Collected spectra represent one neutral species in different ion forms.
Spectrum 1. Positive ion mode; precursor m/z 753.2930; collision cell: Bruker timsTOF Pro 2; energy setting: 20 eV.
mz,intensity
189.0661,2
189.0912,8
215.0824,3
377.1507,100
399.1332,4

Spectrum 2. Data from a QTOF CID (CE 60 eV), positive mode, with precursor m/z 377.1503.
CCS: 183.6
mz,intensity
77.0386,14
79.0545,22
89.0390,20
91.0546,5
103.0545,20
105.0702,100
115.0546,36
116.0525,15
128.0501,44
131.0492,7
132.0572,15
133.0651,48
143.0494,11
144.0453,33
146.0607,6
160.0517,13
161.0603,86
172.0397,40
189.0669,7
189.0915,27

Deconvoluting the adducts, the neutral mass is 376.1429 from 753.2930 as [2M+H]+, 376.1430 from 377.1503 as [M+H]+.
- What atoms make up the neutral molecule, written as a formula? C22H20N2O4
- Main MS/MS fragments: from the [M+H]+ precursor, 172.0397 C10H6NO2+; 161.0603 C10H9O2+; 133.0651 C9H9O+; 128.0501 C9H6N+; 105.0702 C8H9+
- Annotated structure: c12ccccc1c(=O)[nH]cc2C(=O)NC(C)c1cc2cccc(OCC)c2o1
